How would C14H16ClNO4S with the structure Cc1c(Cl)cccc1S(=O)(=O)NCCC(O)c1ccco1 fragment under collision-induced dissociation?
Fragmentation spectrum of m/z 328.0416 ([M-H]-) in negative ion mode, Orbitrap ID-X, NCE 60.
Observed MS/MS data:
[41.0027,8%]
[43.0184,6%]
[63.9619,7%]
[67.0182,8%]
[77.9649,4%]
[78.9852,6%]
[79.9805,4%]
[109.0290,4%]
[125.0155,10%]
[140.0264,20%]
[188.9771,12%]
[203.9880,100%]
